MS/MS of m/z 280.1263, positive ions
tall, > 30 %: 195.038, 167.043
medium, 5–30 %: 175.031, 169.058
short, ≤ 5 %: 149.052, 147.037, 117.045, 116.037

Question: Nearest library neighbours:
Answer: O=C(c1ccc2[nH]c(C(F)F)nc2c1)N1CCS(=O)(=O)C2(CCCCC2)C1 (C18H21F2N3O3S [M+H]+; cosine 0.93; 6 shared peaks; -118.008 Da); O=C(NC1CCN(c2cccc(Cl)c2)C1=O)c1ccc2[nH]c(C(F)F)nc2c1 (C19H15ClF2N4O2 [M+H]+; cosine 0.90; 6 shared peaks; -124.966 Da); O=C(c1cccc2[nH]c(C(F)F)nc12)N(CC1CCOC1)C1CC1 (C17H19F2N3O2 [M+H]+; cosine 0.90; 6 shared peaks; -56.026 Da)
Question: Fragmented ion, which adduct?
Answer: [M+H]+
Question: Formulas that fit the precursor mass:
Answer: C14H15F2N3O (+2.5 ppm), C8H17N5O6 (+4.1 ppm), C9H18FN5O2S (+9.0 ppm); 19 CHNOPSFCl formulas within 10 ppm
Question: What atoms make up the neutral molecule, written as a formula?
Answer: C14H15F2N3O
Question: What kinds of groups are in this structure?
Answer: amide, benzene ring, imidazole
Question: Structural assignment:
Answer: [nH]1c(C(F)F)nc2cc(C(=O)N3CCC3CC)ccc12
Question: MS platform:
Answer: Bruker timsTOF Pro 2
Question: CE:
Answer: 40 eV
Question: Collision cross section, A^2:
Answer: 163.2
